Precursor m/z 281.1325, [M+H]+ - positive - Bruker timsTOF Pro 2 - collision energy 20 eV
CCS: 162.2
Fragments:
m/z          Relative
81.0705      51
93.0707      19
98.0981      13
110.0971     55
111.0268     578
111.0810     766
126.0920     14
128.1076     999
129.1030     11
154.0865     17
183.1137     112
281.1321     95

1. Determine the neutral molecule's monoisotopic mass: 280.1245
2. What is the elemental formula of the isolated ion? C14H21N2O2S+
3. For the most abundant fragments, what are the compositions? 183.1137 C9H15N2O2+; 128.1076 C7H14NO+; 111.0810 C7H11O+; 111.0268 C6H7S+; 110.0971 C7H12N+; 81.0705 C6H9+
4. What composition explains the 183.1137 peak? C9H15N2O2+
5. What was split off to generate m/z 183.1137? C5H6S
6. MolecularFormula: C14H20N2O2S
7. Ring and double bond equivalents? 6
8. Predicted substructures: urea, thiophene
9. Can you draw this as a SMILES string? Cc1csc(CNC(=O)NC2CC23CCOCC3)c1
